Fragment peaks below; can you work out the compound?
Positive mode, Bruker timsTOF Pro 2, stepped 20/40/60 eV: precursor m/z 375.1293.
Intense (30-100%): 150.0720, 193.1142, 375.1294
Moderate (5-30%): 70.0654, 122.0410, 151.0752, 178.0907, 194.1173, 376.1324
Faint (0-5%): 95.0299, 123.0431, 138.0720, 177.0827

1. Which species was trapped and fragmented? [M+H]+
2. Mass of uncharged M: 374.1213
3. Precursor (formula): C18H20FN4O2S+
4. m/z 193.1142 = C11H14FN2+
5. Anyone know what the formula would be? C18H19FN4O2S
6. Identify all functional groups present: tertiary amine, aniline nitrogen, sulfonamide, benzene ring, piperazine, aryl fluoride
7. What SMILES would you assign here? O=S1(=O)NC(CN2CCN(c3ccc(F)cc3)CC2)=Nc2ccccc21
8. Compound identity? 3-{[4-(4-fluorophenyl)piperazin-1-yl]methyl}-2H-1lambda6,2,4-benzothiadiazine-1,1-dione
